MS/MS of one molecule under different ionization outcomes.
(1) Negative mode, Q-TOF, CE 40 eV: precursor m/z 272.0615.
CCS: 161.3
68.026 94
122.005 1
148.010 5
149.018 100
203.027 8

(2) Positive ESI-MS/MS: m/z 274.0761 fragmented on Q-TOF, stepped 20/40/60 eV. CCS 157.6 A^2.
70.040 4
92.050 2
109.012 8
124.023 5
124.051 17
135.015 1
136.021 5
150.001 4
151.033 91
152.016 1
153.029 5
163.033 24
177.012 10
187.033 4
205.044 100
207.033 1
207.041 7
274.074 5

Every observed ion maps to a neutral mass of 273.0688 from 272.0615 as [M-H]-, 273.0688 from 274.0761 as [M+H]+.
FORMULA: C12H11N5OS
FRAGMENTS: from the [M+H]+ precursor, 205.044 C10H9N2OS+; 177.012 C8H5N2OS+; 163.033 C8H7N2S+; 151.033 C7H7N2S+; 124.051 C5H6N3O+
SMILES: O=C(CCn1cncn1)Nc1nc2ccccc2s1
